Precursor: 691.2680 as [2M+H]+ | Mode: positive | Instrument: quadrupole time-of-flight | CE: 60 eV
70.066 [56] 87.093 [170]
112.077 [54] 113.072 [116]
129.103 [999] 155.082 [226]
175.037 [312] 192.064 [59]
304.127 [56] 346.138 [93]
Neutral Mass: 345.1300
Formula: C15H18F3N3O3
Precursor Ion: C30H37F6N6O6+
Diagnostic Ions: 70.066 = pyrrolinium (proline/pyrrolidine immonium)
Smiles: C1CN(C(C)=O)CC1NC(=O)NCc1cccc(OC(F)(F)F)c1
